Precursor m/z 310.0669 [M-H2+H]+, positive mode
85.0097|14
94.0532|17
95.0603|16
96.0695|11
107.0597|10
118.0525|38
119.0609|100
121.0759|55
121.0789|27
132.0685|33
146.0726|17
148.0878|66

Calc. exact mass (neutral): 311.0762. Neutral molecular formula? C13H17N3O2S2. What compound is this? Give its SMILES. c1(C)ccc(S(=O)(=O)NCC2CCc3nccn3C2)s1. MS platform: Bruker timsTOF Pro 2. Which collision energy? 60 eV. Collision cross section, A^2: 172.5.
